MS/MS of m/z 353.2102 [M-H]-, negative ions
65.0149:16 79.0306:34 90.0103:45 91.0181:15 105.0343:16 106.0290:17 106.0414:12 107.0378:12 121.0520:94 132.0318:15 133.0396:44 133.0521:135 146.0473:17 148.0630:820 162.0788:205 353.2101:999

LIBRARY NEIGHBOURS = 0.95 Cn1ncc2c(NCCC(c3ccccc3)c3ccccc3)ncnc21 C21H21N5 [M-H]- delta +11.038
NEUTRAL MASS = 354.2168
CANDIDATE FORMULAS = C16H27FN6O2 (-1.3 ppm), C19H26N6O (+1.9 ppm), C15H34N2O5S (-3.9 ppm), C12H31N6O4P (+8.6 ppm), C20H31FO4 (-8.9 ppm); 34 CHNOPSFCl formulas within 10 ppm
FORMULA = C19H26N6O
FRAGMENTS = 162.0788 C7H8N5-; 148.0630 C6H6N5-; 133.0521 C6H5N4-
SMILES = COc1cccc(NC(CNc2ncnc3c2cnn3C)C(C)(C)C)c1
INSTRUMENT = Bruker timsTOF Pro 2
COLLISION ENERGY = 20/40/60 eV combined
CCS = 191.1
